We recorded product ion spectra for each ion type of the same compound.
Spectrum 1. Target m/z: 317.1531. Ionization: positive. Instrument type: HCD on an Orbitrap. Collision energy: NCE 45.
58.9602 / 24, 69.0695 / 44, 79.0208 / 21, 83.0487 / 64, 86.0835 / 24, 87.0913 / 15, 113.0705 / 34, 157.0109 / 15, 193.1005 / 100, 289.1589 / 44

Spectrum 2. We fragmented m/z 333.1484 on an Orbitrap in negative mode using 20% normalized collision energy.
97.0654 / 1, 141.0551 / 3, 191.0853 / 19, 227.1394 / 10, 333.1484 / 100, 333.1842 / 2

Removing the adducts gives 334.1564 from 317.1531 as [M+H-H2O]+, 334.1557 from 333.1484 as [M-H]-.
{"formula": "C14H26N2O5S", "fragments": "from the [M-H]- precursor, 227.1394 C11H19N2O3-, 191.0853 C7H15N2O2S-", "smiles": "CCCS(=O)(=O)N1CCN(C(=O)CC(C)(C)CC(=O)O)CC1"}
